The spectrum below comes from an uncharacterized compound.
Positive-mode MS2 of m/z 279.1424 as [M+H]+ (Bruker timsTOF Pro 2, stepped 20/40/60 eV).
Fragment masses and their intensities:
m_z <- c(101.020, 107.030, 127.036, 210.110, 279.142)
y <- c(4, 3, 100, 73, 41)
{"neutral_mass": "278.1343", "precursor_ion": "C14H17F2N4+", "fragments": "210.110 C12H14F2N+; 127.036 C7H5F2+; 107.030 C7H4F+", "formula": "C14H16F2N4", "rdbe": "8", "groups": "tertiary amine, benzene ring, piperidine, aryl fluoride", "smiles": "Fc1cccc(F)c1CN1CCCCC1c1nc[nH]n1", "name": "1-[(2,6-difluorophenyl)methyl]-2-(1H-1,2,4-triazol-3-yl)piperidine"}
